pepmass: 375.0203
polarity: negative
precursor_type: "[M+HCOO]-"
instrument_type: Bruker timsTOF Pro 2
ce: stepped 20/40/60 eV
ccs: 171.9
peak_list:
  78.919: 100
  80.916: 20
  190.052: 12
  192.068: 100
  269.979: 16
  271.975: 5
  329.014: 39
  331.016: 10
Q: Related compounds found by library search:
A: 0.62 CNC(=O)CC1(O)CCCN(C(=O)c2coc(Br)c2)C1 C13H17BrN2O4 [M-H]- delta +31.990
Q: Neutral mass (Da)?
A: 330.0215
Q: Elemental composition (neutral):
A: C12H15BrN2O4
Q: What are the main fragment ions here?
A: 329.014 C12H14BrN2O4-, 269.979 C10H9BrNO3-, 192.068 C10H10NO3-, 190.052 C10H8NO3-, 78.919 Br-
Q: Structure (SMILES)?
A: c1(C(=O)N2CCCC(O)(CC(N)=O)C2)ccoc1Br
